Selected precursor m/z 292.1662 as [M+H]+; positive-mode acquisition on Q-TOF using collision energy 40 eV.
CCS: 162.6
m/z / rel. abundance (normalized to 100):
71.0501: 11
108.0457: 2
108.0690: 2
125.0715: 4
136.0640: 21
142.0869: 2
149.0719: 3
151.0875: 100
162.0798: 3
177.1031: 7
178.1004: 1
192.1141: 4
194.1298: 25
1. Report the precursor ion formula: C15H22N3O3+
2. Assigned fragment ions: 194.1298 C10H16N3O+, 177.1031 C10H13N2O+, 151.0875 C8H11N2O+, 136.0640 C7H8N2O+, 71.0501 C4H7O+
3. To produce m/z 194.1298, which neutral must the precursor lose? C5H6O2
4. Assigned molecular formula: C15H21N3O3
5. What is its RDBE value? 7
6. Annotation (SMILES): COc1ccc(N2CCN(C(=O)C3CCCO3)CC2)nc1
